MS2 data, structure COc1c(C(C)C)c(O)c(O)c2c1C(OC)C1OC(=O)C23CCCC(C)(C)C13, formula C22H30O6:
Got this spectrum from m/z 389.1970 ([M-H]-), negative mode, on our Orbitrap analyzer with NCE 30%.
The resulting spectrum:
> 257.117|15
> 295.169|30
> 298.156|66
> 299.164|34
> 313.180|92
> 344.161|15
> 357.168|6
> 374.172|100
> 389.195|51
